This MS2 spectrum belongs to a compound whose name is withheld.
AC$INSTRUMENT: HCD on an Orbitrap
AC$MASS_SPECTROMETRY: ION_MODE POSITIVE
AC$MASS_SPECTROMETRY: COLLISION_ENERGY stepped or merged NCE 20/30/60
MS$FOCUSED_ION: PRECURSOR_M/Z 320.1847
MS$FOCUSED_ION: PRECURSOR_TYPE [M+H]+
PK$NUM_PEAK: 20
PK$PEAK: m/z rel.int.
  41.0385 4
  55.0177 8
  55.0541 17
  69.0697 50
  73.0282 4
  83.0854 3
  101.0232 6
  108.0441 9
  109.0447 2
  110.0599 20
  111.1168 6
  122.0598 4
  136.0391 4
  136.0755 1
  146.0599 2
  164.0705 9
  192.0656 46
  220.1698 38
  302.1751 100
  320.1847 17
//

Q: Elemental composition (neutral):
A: C18H25NO4
Q: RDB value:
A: 7
Q: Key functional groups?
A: carboxylic acid; amide; benzene ring
Q: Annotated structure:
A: O=C(O)CCC(=O)Nc1ccc(OCCC2CCCCC2)cc1
